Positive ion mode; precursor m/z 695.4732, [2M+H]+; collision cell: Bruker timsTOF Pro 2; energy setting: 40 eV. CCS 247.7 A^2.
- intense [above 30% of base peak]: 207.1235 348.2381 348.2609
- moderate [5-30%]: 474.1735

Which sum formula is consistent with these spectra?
C18H29N5O2
Predicted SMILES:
O=C(NCCc1nnc2n1CCCCC2)N1CCC2(CCCOC2)C1
